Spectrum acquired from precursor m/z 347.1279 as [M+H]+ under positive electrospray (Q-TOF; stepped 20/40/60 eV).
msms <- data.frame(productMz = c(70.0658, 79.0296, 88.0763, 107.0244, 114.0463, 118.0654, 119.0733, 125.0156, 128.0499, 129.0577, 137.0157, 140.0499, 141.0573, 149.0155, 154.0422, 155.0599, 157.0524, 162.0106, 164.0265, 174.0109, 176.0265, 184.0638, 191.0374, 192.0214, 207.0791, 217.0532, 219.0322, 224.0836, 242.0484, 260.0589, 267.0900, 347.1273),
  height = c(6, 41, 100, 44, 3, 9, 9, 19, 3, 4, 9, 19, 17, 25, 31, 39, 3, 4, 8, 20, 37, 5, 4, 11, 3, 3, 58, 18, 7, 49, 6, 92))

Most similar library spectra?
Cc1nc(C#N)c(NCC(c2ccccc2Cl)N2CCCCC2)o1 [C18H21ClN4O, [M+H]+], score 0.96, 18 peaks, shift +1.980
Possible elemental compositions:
C17H19ClN4O2 (+2.8 ppm), C15H15FN6O3 (+4.8 ppm), C12H19FN6O3S (-5.0 ppm), C17H24F2OS2 (-8.8 ppm); 88 CHNOPSFCl formulas within 10 ppm
So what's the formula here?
C17H19ClN4O2
Ion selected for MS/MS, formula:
C17H20ClN4O2+
Which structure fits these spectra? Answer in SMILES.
Cc1nc(C#N)c(NCC(c2ccccc2Cl)N2CCOCC2)o1
Known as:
5-{[2-(2-chlorophenyl)-2-(morpholin-4-yl)ethyl]amino}-2-methyl-1,3-oxazole-4-carbonitrile
